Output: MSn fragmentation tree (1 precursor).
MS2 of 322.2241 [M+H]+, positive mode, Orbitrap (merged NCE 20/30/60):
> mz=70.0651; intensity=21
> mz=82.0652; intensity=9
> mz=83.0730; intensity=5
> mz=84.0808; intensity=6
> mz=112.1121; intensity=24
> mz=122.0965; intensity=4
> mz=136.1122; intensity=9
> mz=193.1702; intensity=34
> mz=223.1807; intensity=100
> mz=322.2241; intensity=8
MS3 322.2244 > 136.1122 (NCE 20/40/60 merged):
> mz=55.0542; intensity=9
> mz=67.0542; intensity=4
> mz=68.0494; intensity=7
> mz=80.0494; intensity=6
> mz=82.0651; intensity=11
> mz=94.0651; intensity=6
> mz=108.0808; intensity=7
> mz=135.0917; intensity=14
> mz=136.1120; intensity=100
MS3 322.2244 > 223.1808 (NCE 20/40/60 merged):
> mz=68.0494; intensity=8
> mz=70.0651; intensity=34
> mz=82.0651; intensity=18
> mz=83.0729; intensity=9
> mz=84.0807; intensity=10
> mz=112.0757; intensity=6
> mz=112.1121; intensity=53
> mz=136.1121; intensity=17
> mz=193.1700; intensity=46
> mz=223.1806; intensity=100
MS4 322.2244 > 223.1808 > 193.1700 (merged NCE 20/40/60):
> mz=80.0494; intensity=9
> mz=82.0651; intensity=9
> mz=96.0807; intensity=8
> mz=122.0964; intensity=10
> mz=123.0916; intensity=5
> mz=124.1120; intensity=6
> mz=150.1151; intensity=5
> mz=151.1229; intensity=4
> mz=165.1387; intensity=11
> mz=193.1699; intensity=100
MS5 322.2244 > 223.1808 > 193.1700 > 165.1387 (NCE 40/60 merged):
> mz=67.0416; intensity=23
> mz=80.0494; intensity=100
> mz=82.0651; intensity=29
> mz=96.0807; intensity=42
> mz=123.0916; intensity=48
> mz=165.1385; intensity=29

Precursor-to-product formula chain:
C16H28N5O2+ -(C7H14N4O2)-> C9H14N+
C16H28N5O2+ -(C3H5N3O)-> C13H23N2O+ -(CH2O)-> C12H21N2+ -(C2H4)-> C10H17N2+
Predicted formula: C16H27N5O2
What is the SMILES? CC(C)N1CCCC(N2CCCC(n3cc(CO)nn3)C2)C1=O
